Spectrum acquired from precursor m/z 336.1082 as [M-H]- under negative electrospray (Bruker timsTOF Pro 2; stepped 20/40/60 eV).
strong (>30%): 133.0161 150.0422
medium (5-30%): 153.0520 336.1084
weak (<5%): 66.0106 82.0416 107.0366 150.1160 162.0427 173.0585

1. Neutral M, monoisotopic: 337.1150
2. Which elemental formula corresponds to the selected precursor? C15H13F3N5O-
3. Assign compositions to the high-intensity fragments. 162.0427 C6H4N5O-, 153.0520 C9H7F2-, 150.0422 C5H4N5O-, 133.0161 C5HN4O-, 107.0366 C4H3N4-
4. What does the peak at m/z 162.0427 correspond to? C6H4N5O-
5. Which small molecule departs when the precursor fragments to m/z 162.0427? C9H9F3
6. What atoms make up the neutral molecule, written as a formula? C15H14F3N5O
7. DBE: 10
8. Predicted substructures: aniline nitrogen; benzene ring; pyrazole; pyrimidine; trifluoromethyl
9. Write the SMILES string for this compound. CC(CNc1nc(=O)c2cn[nH]c2[nH]1)c1ccc(C(F)(F)F)cc1
10. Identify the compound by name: 6-({2-[4-(trifluoromethyl)phenyl]propyl}amino)-1H,4H,7H-pyrazolo[3,4-d]pyrimidin-4-one
